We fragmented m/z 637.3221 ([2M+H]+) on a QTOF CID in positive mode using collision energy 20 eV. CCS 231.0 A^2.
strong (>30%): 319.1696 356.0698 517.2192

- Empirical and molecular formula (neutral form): C17H22N2O4
- Compute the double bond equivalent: 8
